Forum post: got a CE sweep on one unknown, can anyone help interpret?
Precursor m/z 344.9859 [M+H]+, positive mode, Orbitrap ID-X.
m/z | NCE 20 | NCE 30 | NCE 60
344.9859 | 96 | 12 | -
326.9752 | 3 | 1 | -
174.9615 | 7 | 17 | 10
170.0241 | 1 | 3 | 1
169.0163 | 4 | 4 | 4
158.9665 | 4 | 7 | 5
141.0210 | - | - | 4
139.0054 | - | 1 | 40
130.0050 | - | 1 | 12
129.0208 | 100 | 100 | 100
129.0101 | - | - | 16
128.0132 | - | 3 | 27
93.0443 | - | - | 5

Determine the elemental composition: C13H10Cl2N2O3S. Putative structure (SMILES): O=S(=O)(CC(=O)Nc1ccc(Cl)cn1)c1ccc(Cl)cc1. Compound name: 2-[(4-chlorophenyl)sulfonyl]-N-(5-chloro-2-pyridinyl)acetamide.
